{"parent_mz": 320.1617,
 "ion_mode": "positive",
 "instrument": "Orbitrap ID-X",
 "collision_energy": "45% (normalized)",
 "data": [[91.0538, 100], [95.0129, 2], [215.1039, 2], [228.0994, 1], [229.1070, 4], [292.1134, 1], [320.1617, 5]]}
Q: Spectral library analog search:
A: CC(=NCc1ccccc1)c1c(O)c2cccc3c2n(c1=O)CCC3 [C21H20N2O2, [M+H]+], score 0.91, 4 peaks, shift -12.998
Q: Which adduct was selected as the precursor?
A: [M+H]+
Q: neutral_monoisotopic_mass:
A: 319.1545
Q: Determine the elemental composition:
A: C17H17N7
Q: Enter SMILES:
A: Cc1cc(C)n(-c2nc3c(N)ncnc3n2Cc2ccccc2)n1
